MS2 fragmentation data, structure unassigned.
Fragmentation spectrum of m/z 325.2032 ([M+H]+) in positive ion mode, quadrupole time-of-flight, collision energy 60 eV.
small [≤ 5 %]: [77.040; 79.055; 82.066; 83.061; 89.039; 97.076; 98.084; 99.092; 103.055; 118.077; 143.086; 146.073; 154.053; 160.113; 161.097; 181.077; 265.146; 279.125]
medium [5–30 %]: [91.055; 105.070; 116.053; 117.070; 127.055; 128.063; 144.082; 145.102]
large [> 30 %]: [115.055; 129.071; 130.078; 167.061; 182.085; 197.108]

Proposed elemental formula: C19H24N4O. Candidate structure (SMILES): CN1CCN(c2oc(-c3ccc(C(C)(C)C)cc3)nc2C#N)CC1.
